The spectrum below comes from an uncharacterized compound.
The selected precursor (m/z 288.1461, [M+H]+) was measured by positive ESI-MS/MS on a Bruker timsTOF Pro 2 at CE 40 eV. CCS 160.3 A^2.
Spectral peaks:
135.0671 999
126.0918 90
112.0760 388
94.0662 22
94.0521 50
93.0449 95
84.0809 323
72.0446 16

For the [M+H]+ case the neutral comes to 288.1461 - 1.0073 = 287.1388 Da.
Formula: C14H17N5O2, +2.1 ppm, RDBE 9 (one of 19 candidates at 10 ppm).
How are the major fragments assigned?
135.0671 C6H7N4+, loss of C8H11NO2
126.0918 C7H12NO+, loss of C7H6N4O
112.0760 C6H10NO+, loss of C8H8N4O
93.0449 C5H5N2+, loss of C9H13N3O2
84.0809 C5H10N+, loss of C9H8N4O2; tetrahydropyridinium (piperidine type)
Conclusion: 1-acetyl-N-{[1,2,4]triazolo[4,3-a]pyridin-3-yl}piperidine-4-carboxamide, C14H17N5O2, CC(=O)N1CCC(C(=O)Nc2nnc3ccccn23)CC1.
